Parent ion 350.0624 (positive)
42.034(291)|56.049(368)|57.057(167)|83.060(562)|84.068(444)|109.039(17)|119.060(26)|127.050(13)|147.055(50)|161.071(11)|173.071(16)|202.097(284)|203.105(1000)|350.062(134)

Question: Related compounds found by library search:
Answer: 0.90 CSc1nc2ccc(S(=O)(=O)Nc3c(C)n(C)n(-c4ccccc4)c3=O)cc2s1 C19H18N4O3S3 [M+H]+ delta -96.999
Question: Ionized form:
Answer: [M+H]+
Question: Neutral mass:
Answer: 349.0555
Question: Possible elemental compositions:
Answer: C15H15N3O3S2 (-1.0 ppm), C13H15ClF2N3O2P (-2.1 ppm), C11H18ClF2NO5S (-3.2 ppm); 51 CHNOPSFCl formulas within 5 ppm
Question: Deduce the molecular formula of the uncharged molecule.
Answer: C15H15N3O3S2
Question: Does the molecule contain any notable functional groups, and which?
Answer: sulfonamide, benzene ring, thiophene, pyrazole
Question: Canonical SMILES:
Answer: O=S(=O)(Nc1c(C)n(C)n(-c2ccccc2)c1=O)c1cccs1
Question: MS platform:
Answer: Orbitrap ID-X, MSn scans merged into one pseudo-MS2
Question: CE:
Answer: merged NCE 20/30/40/60
